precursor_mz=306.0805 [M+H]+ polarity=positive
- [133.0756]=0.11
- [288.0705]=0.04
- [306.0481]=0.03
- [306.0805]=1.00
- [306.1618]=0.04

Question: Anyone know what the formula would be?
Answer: C15H13ClFN3O
Question: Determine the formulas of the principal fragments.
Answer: 288.0705 C15H12ClFN3+; 133.0756 C8H9N2+
Question: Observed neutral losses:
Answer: H2O (water) to 288.0705
Question: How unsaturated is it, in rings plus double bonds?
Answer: 10
Question: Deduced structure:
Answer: Cc1cc(C(=O)Nc2ccc(F)cc2Cl)nc(C2CC2)n1
Question: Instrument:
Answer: Orbitrap ID-X
Question: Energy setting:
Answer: NCE 20%
